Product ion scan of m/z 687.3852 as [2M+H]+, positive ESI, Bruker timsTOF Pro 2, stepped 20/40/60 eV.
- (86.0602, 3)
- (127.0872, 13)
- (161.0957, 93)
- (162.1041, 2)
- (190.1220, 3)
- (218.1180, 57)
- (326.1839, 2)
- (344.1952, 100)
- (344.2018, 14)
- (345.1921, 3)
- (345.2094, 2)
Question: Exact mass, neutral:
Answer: 343.1896
Question: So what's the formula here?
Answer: C19H25N3O3
Question: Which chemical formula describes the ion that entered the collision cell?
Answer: C38H51N6O6+
Question: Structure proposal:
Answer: Cc1noc(C)c1N(C)C(=O)CNC(=O)c1ccc(C(C)(C)C)cc1
